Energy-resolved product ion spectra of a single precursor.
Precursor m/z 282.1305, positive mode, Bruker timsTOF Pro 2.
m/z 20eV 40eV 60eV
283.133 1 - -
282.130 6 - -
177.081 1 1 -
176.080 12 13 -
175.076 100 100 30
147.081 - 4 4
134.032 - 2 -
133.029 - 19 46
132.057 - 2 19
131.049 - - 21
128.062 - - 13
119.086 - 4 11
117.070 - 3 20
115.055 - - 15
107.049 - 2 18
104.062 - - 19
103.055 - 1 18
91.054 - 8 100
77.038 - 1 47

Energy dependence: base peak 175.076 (C11H11O2+) at low CE -> 91.054 (C7H7+) at high CE.
Adduct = [M+H]+
Fragments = 175.076 C11H11O2+, 133.029 C8H5O2+, 132.057 C9H8O+, 131.049 C9H7O+, 128.062 C10H8+, 119.086 C9H11+, 117.070 C9H9+, 115.055 C9H7+
Formula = C15H17F2NO2
Smiles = C1(NC(=O)c2ccc3c(c2)CC(C)(C)O3)CC1C(F)F
